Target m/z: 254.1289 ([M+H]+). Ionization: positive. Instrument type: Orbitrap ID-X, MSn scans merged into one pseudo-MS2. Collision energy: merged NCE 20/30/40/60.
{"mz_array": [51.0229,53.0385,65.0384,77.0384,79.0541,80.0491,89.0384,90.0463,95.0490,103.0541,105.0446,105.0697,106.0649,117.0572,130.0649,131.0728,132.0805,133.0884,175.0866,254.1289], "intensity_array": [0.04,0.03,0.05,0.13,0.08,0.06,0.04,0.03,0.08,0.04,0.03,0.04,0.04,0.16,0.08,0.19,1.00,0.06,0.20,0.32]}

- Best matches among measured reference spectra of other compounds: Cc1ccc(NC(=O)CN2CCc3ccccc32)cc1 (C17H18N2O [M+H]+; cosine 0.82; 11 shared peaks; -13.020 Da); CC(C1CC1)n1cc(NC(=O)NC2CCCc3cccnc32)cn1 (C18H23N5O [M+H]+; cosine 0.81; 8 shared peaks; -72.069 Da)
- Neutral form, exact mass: 253.1215
- Which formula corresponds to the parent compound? C15H15N3O
- Structure, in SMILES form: O=C(NCc1ccc(C2CC2)nc1)c1ccccn1
